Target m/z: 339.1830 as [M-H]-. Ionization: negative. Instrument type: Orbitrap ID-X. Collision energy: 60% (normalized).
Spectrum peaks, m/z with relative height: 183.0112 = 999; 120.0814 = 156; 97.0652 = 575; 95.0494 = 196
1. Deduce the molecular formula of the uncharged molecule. C19H24N4O2
2. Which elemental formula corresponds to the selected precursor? C19H23N4O2-
3. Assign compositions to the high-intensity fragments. 120.0814 C8H10N-; 97.0652 C6H9O-
4. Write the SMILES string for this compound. N(C(=O)C(c1ccccc1)n1cc(C2(O)CCCCC2)nn1)C1CC1
